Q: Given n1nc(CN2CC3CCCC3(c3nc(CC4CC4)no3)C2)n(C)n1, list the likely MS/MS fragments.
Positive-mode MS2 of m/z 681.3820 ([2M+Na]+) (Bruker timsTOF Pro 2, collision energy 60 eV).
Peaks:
over 30%: [352.1864 [C16H23N7NaO+]]
5 to 30%: [214.0968, 268.1429 [C14H19N3NaO+], 298.1385 [C12H17N7NaO+]]
up to 5%: [187.0839 [C9H12N2NaO+], 192.1144 [C10H14N3O+]]
